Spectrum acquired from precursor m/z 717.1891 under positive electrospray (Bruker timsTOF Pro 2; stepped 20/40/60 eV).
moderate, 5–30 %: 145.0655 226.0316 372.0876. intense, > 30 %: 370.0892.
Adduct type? [2M+Na]+. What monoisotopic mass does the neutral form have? 347.0991. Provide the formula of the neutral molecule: C18H18FNO3S. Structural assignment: Cc1ccc(CS(=O)(=O)NC(C)c2cc3ccccc3o2)c(F)c1.
